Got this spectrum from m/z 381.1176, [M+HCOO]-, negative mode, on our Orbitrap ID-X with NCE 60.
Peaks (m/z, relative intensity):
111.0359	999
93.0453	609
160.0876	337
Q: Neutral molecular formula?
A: C16H15F3N4O
Q: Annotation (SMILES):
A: O=C(Nc1cc(F)cc(F)c1)N1CCN(c2ncccc2F)CC1
